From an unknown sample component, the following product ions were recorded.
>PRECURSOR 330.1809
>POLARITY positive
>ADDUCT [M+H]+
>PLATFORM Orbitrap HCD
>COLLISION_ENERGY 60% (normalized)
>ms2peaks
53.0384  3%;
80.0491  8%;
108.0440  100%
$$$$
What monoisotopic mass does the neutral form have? 329.1739
Determine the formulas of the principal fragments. 108.0440 C6H6NO+; 80.0491 C5H6N+; 53.0384 C4H5+
Note: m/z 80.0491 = C5H6N+
Neutral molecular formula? C18H23N3O3
Molecular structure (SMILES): C(CC)Oc1ccc(CN2CCC(NC(=O)c3ccoc3)C2)cn1
Any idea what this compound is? N-{1-[(6-PROPOXYPYRIDIN-3-YL)METHYL]PYRROLIDIN-3-YL}FURAN-3-CARBOXAMIDE
